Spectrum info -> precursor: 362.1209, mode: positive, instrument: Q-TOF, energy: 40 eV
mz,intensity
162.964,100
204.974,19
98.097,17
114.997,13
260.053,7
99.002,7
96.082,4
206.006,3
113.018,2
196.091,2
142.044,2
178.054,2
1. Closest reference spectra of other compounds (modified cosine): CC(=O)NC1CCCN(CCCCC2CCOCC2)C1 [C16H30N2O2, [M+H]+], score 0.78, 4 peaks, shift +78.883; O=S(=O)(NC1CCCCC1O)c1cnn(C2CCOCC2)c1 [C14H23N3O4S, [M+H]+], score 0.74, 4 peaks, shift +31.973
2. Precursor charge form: [M+H]+
3. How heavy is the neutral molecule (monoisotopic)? 361.1130
4. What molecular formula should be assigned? C14H23N3O4S2
5. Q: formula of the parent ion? C14H24N3O4S2+
6. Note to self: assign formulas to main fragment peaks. 204.974 C5H5N2O3S2+, 162.964 C3H3N2O2S2+, 98.097 C6H12N+
7. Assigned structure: c1nc(NC(C)=O)sc1S(=O)(=O)N1CCCC(OCCC)CC1
